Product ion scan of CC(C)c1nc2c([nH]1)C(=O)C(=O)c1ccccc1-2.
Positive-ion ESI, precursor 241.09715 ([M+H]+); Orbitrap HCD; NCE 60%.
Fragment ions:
# big peaks (> 30 %)
116.04944, 171.05534, 197.07091, 198.07870, 225.06596, 226.07387
# mid-size peaks (5–30 %)
43.05430, 89.03852, 104.04942, 128.04945, 130.02869, 132.04442, 144.04437, 146.05999, 170.08394, 183.05537, 195.09177, 213.10242, 241.09724
